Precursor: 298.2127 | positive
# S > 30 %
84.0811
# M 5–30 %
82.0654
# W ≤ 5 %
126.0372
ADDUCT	[M+H]+
NEUTRAL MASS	297.2052
FORMULA	C15H27N3O3
FRAGMENTS	84.0811 C5H10N+; 82.0654 C5H8N+
GROUPS	ester; amide; methoxy; tertiary amine; piperazine; pyrrolidine
SMILES	COC(=O)CCCN1CCN(C(=O)C2CCCN2C)CC1
INSTRUMENT	Bruker timsTOF Pro 2
COLLISION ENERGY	40 eV
CCS	174.2
